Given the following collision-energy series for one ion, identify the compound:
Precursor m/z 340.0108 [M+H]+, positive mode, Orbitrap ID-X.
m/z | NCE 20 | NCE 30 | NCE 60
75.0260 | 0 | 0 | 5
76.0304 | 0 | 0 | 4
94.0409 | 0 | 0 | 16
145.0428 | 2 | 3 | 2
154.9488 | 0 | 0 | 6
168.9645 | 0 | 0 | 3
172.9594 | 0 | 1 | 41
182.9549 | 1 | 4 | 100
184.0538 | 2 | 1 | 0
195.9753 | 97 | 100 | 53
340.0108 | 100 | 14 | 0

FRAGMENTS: 195.9753 C8H7BrN+
FORMULA: C13H14BrN3OS
SMILES: CCC1SC(NN=C(C)c2ccc(Br)cc2)=NC1=O
